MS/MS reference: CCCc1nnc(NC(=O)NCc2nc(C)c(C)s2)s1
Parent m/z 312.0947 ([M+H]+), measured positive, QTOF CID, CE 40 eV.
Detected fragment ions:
strong (>30%): 126.038 [C6H8NS+] 170.039 [C6H8N3OS+]
medium (5-30%): 144.060 [C5H10N3S+] 121.065 127.035 86.018
weak (<5%): 75.003 151.073 127.032 [C5H7N2S+] 169.042 [C7H9N2OS+] 128.035 128.031 100.982 84.986 [C2HN2S+] 70.066 121.068
Ion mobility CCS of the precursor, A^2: 174.0
